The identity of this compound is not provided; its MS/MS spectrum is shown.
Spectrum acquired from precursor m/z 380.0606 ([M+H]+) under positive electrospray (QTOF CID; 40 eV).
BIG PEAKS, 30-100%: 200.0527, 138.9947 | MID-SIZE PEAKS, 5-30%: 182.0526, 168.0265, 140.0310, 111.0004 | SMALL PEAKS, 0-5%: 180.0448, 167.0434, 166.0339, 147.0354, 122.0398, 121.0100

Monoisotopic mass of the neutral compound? 379.0535. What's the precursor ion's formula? C17H13ClF2N3O3+. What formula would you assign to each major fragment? 200.0527 C9H8F2NO2+, 182.0526 C8H6F2N3+, 168.0265 C8H4F2NO+, 140.0310 C7H4F2N+. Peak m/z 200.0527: C9H8F2NO2+. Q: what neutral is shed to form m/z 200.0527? C8H5ClN2O. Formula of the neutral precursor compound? C17H12ClF2N3O3. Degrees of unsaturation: 12. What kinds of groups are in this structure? ester, methoxy, aniline nitrogen, benzene ring, aryl fluoride, aryl chloride. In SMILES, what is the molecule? COC(=O)c1cc(NCc2noc(-c3cccc(Cl)c3)n2)c(F)cc1F.
